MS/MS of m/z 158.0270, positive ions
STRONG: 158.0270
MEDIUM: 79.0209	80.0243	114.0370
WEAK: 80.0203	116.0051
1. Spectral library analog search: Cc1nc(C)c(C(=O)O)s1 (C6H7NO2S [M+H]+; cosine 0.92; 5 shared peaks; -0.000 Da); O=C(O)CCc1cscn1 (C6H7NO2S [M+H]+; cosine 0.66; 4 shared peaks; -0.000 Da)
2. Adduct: [M+H]+
3. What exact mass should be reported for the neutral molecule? 157.0197
4. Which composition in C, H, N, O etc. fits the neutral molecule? C6H7NO2S
5. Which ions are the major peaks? 114.0370 C5H8NS+
6. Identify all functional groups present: carboxylic acid; thiazole
7. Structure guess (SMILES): c1nc(CC)c(C(=O)O)s1
8. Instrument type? Orbitrap ID-X
9. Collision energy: 20% (normalized)
